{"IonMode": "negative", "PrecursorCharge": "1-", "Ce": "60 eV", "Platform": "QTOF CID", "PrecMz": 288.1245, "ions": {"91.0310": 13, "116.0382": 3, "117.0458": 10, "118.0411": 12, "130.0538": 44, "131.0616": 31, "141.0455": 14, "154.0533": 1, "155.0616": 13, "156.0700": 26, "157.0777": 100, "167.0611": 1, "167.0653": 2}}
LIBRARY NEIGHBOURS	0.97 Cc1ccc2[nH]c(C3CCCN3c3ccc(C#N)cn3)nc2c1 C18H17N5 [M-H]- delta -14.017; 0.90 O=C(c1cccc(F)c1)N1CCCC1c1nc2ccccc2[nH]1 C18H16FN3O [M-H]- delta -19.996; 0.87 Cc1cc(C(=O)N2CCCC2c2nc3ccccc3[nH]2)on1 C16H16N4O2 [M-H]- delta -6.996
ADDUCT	[M-H]-
FORMULA	C17H15N5
RDBE	13
SMILES	N#Cc1ccc(N2CCCC2c2nc3ccccc3[nH]2)nc1
